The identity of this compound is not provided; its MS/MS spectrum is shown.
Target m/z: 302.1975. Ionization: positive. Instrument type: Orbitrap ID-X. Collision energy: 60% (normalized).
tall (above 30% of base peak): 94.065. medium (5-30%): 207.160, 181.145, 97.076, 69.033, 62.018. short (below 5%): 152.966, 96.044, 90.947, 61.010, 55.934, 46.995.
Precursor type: [M+H]+. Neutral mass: 301.1903. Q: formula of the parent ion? C16H24N5O+. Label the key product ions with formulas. 207.160 C11H19N4+, 181.145 C9H17N4+, 97.076 C5H9N2+, 94.065 C6H8N+. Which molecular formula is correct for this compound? C16H23N5O. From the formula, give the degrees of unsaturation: 8. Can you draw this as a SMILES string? CC(C(=O)Nc1n[nH]c(CCC2CCCC2)n1)n1cccc1.
